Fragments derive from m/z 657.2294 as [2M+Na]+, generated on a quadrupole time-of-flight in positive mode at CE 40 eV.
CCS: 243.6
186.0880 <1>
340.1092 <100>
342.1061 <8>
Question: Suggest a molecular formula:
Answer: C16H19N3O2S
Question: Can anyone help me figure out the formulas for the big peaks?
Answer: 340.1092 C16H19N3NaO2S+
